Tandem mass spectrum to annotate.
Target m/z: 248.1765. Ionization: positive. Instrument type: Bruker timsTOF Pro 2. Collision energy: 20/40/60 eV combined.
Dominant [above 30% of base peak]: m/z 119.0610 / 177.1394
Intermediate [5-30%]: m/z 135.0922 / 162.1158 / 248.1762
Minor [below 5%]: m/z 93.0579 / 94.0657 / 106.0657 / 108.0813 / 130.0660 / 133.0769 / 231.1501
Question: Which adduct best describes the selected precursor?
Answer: [M+H]+
Question: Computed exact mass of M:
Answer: 247.1685
Question: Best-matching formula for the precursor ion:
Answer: C14H22N3O+
Question: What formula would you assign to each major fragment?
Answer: 231.1501 C14H19N2O+, 177.1394 C11H17N2+, 162.1158 C10H14N2+, 135.0922 C8H11N2+, 119.0610 C7H7N2+
Question: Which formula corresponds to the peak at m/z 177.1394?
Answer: C11H17N2+
Question: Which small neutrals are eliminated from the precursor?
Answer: H3N (ammonia) to 231.1501
Question: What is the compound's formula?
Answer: C14H21N3O
Question: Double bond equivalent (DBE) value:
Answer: 6
Question: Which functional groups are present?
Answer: amide, primary amine, aniline nitrogen, benzene ring
Question: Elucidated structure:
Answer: CC1CN(C)c2ccccc2N(C(=O)C(C)N)C1
Question: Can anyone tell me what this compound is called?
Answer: (2R)-2-amino-1-(3,5-dimethyl-2,3,4,5-tetrahydro-1H-1,5-benzodiazepin-1-yl)propan-1-one
